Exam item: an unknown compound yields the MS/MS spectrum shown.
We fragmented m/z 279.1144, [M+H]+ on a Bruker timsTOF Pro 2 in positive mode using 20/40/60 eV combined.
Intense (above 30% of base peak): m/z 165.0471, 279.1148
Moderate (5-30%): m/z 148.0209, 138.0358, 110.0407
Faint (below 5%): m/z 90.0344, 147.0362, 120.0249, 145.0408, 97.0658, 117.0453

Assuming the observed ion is [M+H]+, M is 279.1144 - 1.0073 = 278.1071 Da.
10 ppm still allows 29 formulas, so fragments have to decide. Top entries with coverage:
C14H15FN2O3 +1.6 ppm, 100%
C17H14N2O2 +5.7 ppm, 94%
C7H12F2N8O2 +7.2 ppm, 98%
C9H18N4O4S +8.1 ppm, 85%
C12H15ClN6 +8.8 ppm, 76%
Candidates C14H15FN2O3 and C7H12F2N8O2 share identical fragment coverage; final call C14H15FN2O3 (+1.6 ppm, RDBE 8).
With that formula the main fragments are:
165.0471 C8H6FN2O+, loss of C6H10O2
148.0209 C8H3FNO+, loss of C6H13NO2
We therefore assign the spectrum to c1ccc(F)c2c(=O)n(CC3(O)CCCOC3)cnc12, a compound of formula C14H15FN2O3.
